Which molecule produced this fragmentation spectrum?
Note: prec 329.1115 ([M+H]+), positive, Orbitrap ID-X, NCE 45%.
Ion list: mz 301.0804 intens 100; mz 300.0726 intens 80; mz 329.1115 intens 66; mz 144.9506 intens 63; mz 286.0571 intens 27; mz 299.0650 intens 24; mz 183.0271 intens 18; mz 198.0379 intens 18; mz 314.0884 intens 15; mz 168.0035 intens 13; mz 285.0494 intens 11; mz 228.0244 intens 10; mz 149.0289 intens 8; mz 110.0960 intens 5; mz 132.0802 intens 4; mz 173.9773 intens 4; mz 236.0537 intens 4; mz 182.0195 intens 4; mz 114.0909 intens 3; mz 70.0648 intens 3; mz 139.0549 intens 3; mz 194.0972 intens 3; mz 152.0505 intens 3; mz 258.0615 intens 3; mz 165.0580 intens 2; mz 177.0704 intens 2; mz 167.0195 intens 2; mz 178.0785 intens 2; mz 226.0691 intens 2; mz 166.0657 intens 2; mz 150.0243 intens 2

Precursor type [M+H]+; M(neutral) = 329.1115 - 1.0073 = 328.1042 Da.
Elemental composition C18H17FN2OS (-1.0 ppm, RDBE 11), picked from 37 formulas within 5 ppm.
Given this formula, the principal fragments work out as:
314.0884 C17H15FN2OS+, loss of a methyl radical (CH3)
301.0804 C16H14FN2OS+, loss of ethylene (C2H4)
300.0726 C16H13FN2OS+, loss of C2H5
299.0650 C16H12FN2OS+, loss of C2H6
286.0571 C15H11FN2OS+, loss of C3H7
Substructures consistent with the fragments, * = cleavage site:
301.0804 *n1c(-c2ccc(OC)c(F)c2)csc1=Nc1ccccc1
300.0726 *n1c(-c2ccc(OC)c(F)c2)csc1=Nc1ccccc1
299.0650 *n1c(-c2ccc(OC)c(F)c2)csc1=Nc1ccccc1
286.0571 *Oc1ccc(-c2csc(=Nc3ccccc3)n2*)cc1F
Formula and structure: C18H17FN2OS; c1(OC)ccc(-c2csc(=Nc3ccccc3)n2CC)cc1F
Stereochemical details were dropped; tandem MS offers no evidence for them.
